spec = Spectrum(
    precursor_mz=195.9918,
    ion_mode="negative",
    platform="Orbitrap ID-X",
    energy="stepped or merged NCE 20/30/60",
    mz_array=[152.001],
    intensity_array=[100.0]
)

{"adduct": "[M-H]-", "formula": "C7H4ClN3O2", "fragments": "152.001 C6H3ClN3-", "neutral_losses": "CO2 (carbon dioxide) to 152.001", "rdbe": "7", "smiles": "O=C(O)c1cnc2ncc(Cl)cn12"}
